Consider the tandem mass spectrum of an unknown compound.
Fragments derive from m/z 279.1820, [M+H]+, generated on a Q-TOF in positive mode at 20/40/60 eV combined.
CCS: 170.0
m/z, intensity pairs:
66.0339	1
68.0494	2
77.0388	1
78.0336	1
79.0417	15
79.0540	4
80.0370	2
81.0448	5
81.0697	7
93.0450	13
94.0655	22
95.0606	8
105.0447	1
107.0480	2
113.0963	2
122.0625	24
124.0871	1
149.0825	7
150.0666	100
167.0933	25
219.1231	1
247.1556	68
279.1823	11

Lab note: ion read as [M+H]+, so M = 279.1820 - 1.0073 = 278.1747 Da.
Within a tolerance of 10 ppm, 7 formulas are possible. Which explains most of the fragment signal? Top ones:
C14H22N4O2 +1.6 ppm, 92%
C12H27N2O3P -4.3 ppm, 80%
C13H27ClN2O2 -5.0 ppm, 72%
The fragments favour C14H22N4O2 (+1.6 ppm; RDBE 6).
Key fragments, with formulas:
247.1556 C13H19N4O+, loss of methanol (CH4O)
167.0933 C7H11N4O+, loss of C7H12O
150.0666 C7H8N3O+, loss of C7H15NO
94.0655 C6H8N+, loss of C8H15N3O2
79.0417 C5H5N+, loss of C9H18N3O2
Solution: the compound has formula C14H22N4O2 and SMILES COC1(C(C)NC(=O)c2ccc(N(C)C)nn2)CCC1.
